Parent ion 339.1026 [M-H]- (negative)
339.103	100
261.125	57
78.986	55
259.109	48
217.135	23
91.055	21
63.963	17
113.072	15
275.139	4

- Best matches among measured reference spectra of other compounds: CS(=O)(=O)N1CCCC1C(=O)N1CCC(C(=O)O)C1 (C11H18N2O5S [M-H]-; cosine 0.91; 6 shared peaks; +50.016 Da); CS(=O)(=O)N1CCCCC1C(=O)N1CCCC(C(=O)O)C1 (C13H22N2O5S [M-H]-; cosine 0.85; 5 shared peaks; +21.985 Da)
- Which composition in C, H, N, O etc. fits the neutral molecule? C15H20N2O5S
- What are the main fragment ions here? 261.125 C14H17N2O3-; 259.109 C14H15N2O3-; 217.135 C13H17N2O-; 91.055 C7H7-; 78.986 CH3O2S-
- Groups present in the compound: carboxylic acid; amide; sulfonamide; benzene ring; pyrrolidine
- In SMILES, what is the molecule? O=S(C)(=O)N1CCCC1C(=O)NCCc1cccc(C(=O)O)c1
- Instrument: Bruker timsTOF Pro 2
- Collision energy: 20/40/60 eV combined
- Collision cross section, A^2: 173.7
